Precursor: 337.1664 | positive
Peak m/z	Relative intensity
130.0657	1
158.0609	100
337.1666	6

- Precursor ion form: [M+H]+
- Exact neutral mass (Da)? 336.1586
- Which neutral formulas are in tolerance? C10H22FN8O2P (+1.2 ppm), C19H20N4O2 (+1.5 ppm), C18H25ClN2O2 (-4.0 ppm), C13H22F2N4O4 (-5.3 ppm), C14H18F2N8 (-9.3 ppm); 44 CHNOPSFCl formulas within 10 ppm
- Which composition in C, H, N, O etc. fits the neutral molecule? C19H20N4O2
- Predicted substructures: amide; benzene ring; indole; pyrrolidine
- Connectivity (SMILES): Cn1ccc2c(C(=O)N3CCCC3c3noc(C4CC4)n3)cccc21
- Chemical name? 4-[2-(5-cyclopropyl-1,2,4-oxadiazol-3-yl)pyrrolidine-1-carbonyl]-1-methyl-1H-indole
- Instrument: Bruker timsTOF Pro 2
- Energy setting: 20 eV
- CCS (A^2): 180.3
